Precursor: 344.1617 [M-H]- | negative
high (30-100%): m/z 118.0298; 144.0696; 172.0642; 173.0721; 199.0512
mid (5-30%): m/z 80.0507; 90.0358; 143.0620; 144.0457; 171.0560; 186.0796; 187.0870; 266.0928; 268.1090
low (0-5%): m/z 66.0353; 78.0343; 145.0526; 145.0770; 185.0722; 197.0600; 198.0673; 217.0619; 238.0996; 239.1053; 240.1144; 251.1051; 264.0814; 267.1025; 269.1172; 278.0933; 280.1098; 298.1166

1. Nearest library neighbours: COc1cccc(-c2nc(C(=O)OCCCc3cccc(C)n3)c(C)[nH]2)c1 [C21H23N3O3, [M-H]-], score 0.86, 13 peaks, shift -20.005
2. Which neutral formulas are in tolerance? C18H23N3O4 (+0.3 ppm), C16H20FN7O (-6.8 ppm), C13H29F2N3OS2 (-8.8 ppm); 48 CHNOPSFCl formulas within 10 ppm
3. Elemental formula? C18H23N3O4
4. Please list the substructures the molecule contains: amide, alcohol, methoxy, benzene ring, pyrrolidine, imidazole
5. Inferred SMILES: COc1cccc(-c2nc(C(=O)N3CC(OC)CC3CO)c(C)[nH]2)c1
6. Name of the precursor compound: [(2S,4S)-4-methoxy-1-[2-(3-methoxyphenyl)-5-methyl-1H-imidazole-4-carbonyl]pyrrolidin-2-yl]methanol
7. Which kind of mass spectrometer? Bruker timsTOF Pro 2
8. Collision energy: 60 eV
9. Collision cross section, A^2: 188.2
